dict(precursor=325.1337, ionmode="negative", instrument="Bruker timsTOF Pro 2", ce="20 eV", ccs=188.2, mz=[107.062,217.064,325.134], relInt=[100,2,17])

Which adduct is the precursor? [M-H]-. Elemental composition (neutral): C14H22N4O3S. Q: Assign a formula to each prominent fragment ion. 107.062 C6H7N2-. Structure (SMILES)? Cc1cnccc1NC(=O)NCC1CCN(S(C)(=O)=O)CC1. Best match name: 1-[(1-methanesulfonylpiperidin-4-yl)methyl]-3-(3-methylpyridin-4-yl)urea.
